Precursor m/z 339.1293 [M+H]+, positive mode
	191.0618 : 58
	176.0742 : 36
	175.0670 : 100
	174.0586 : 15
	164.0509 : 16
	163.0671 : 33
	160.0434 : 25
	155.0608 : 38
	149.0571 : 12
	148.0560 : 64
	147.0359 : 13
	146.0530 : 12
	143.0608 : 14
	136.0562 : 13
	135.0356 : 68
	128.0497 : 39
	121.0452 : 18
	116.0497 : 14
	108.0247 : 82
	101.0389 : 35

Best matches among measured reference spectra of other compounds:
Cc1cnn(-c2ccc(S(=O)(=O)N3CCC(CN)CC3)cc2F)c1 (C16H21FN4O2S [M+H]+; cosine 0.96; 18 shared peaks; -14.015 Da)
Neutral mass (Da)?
338.1213
What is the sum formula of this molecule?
C15H19FN4O2S
DBE:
8
Molecule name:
1-[3-fluoro-4-(4-methyl-1H-pyrazol-1-yl)benzenesulfonyl]piperidin-4-amine
Tentative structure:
C1CN(S(=O)(=O)c2ccc(-n3cc(C)cn3)c(F)c2)CCC1N
Instrument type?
Bruker timsTOF Pro 2
Collision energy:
60 eV
CCS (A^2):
184.5
